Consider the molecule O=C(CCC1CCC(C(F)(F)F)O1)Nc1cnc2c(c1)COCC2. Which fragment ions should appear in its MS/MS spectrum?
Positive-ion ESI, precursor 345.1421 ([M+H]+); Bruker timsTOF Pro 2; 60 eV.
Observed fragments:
+++, >30%: 151.0875	121.0766
++, 5-30%: 147.0560	122.0605	94.0658
+, <5%: 315.1327	177.0671	133.0770	104.0502	93.0577	93.0453	77.0393
CCS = 173.8
